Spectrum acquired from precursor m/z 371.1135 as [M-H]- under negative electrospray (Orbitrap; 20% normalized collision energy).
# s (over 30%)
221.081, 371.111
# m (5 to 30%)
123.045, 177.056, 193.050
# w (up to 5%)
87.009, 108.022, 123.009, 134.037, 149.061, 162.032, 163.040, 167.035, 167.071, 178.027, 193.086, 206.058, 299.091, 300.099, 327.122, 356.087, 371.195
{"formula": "C20H20O7", "groups": "ketone; phenol; methoxy; benzene ring; epoxide", "smiles": "COc1cc(C(=O)C2(C)OC2(C)C(=O)c2ccc(O)c(OC)c2)ccc1O"}
